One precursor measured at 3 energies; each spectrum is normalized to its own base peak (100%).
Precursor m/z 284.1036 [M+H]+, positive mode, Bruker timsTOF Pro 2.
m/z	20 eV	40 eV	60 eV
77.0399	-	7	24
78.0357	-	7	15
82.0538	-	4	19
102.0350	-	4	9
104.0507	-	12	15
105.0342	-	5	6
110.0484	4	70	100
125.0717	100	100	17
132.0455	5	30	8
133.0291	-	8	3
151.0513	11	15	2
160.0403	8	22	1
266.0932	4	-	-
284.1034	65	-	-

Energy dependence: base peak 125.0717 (C6H9N2O+) at low CE -> 110.0484 (C5H6N2O+) at high CE.
{"fragments": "160.0403 C9H6NO2+, 151.0513 C7H7N2O2+, 132.0455 C8H6NO+, 125.0717 C6H9N2O+, 110.0484 C5H6N2O+, 104.0507 C7H6N+, 82.0538 C4H6N2+, 78.0357 C5H4N+", "formula": "C15H13N3O3", "smiles": "COc1cccnc1NC(=O)Cc1noc2ccccc12", "name": "2-(1,2-benzoxazol-3-yl)-N-(3-methoxypyridin-2-yl)acetamide"}
